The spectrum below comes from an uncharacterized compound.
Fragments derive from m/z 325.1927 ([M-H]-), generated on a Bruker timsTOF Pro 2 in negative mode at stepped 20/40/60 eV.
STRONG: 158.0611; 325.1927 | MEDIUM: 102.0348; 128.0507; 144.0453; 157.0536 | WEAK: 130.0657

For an [M-H]- ion, the uncharged species has mass 325.1927 + 1.0073 = 326.2000 Da.
Of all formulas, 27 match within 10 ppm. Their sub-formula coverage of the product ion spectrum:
C20H26N2O2 +1.7 ppm, 100%
C10H24F2N8O2 +2.9 ppm, 67%
C15H27ClN6 +4.3 ppm, 93%
C12H31ClN6S -6.0 ppm, 79%
C13H23FN8O +6.4 ppm, 100%
Rather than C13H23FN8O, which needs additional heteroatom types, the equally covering C20H26N2O2 is selected (+1.7 ppm, RDBE 9).
Major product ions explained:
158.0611 C10H8NO-, loss of C10H17NO
157.0536 C10H7NO-, loss of C10H18NO
144.0453 C9H6NO-, loss of C11H19NO
128.0507 C9H6N-, loss of C11H19NO2
These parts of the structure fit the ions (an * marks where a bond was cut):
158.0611 *Cn1ccc(=O)c2ccccc21
157.0536 *Cn1ccc(=O)c2ccccc21
144.0453 *n1ccc(=O)c2ccccc21
Confirmed: O=C(Cn1ccc(=O)c2ccccc21)NCCCC1CCCCC1 (C20H26N2O2).
